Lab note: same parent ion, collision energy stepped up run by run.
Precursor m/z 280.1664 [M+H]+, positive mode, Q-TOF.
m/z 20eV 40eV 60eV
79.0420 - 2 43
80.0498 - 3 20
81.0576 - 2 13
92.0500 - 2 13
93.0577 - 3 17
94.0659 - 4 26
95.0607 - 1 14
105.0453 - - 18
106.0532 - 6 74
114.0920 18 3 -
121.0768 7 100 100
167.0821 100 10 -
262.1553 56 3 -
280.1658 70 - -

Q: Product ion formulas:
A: 262.1553 C14H20N3O2+; 121.0768 C7H9N2+; 114.0920 C6H12NO+; 106.0532 C6H6N2+; 105.0453 C6H5N2+; 94.0659 C6H8N+; 93.0577 C6H7N+; 92.0500 C6H6N+
Q: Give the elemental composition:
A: C14H21N3O3
Q: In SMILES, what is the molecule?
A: COC1CC(CO)N(C(=O)c2cc(N(C)C)ccn2)C1
